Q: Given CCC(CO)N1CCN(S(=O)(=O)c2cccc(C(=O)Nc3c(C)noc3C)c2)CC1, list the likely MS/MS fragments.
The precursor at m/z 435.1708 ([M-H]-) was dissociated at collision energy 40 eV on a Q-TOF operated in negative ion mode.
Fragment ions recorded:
peak 131.037 17
peak 146.025 13
peak 147.033 26
peak 170.085 19
peak 173.050 41
peak 194.028 13 (C9H8NO2S-)
peak 195.000 88
peak 196.010 40
peak 198.023 23 (C8H8NO3S-)
peak 209.039 13
peak 211.018 32 (C8H7N2O3S-)
peak 214.075 35
peak 309.128 51 (C15H21N2O3S-)
peak 320.144 18
peak 322.125 81 (C15H20N3O3S-)
peak 339.140 45
peak 352.136 100 (C16H22N3O4S-)
peak 393.161 17 (C18H25N4O4S-)
peak 394.146 44 (C18H24N3O5S-)
peak 435.172 18 (C20H27N4O5S-)
